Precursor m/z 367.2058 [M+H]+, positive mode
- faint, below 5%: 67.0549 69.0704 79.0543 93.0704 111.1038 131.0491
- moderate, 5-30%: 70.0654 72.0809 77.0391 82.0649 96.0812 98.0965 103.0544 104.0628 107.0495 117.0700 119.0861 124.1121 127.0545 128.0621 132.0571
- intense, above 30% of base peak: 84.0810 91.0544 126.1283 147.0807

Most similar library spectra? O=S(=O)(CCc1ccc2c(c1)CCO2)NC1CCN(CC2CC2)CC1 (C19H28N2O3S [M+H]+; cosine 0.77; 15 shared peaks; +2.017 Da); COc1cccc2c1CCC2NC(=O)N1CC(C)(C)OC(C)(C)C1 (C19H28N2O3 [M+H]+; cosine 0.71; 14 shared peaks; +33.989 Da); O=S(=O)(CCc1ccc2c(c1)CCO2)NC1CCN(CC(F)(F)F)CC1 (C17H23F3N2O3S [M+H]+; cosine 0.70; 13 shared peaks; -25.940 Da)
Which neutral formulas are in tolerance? C19H27F5O (+0.9 ppm), C19H30N2O3S (+2.2 ppm), C13H31N6O2PS (+5.0 ppm), C16H32Cl2N4O (+8.8 ppm); 49 CHNOPSFCl formulas within 10 ppm
Candidate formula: C19H30N2O3S
What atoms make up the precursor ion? C19H31N2O3S+
Assigned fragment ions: 147.0807 C10H11O+; 128.0621 C10H8+; 126.1283 C8H16N+; 119.0861 C9H11+; 98.0965 C6H12N+; 96.0812 C6H10N+; 91.0544 C7H7+; 84.0810 C5H10N+
Diagnostic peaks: 107.0495 = hydroxybenzyl; 91.0544 = benzyl/tropylium; 84.0810 = tetrahydropyridinium (piperidine type)
double_bond_equivalents: 6
What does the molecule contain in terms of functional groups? tertiary amine; sulfonamide; benzene ring; piperidine
Elucidated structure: CCCN1CCC(N(C)S(=O)(=O)CCc2ccc3c(c2)CCO3)CC1
Which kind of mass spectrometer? Bruker timsTOF Pro 2
Which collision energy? 60 eV
Collision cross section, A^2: 187.6
